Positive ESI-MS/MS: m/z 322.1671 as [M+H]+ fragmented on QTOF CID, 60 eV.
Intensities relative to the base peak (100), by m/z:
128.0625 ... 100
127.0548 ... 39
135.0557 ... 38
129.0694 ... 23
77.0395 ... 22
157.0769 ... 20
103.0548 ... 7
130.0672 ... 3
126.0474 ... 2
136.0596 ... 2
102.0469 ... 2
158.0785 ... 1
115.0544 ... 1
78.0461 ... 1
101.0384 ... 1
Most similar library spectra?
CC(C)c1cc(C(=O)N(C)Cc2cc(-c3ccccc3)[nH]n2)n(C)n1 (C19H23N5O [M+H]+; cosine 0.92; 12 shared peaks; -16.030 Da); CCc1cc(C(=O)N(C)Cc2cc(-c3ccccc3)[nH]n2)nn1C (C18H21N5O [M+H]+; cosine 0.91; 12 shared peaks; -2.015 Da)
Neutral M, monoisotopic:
321.1590
Which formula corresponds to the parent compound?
C18H19N5O
Peak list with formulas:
157.0769 C10H9N2+; 135.0557 C7H7N2O+; 77.0395 C6H5+
Top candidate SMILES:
CN(Cc1cc(-c2ccccc2)[nH]n1)C(=O)c1cc(C2CC2)[nH]n1
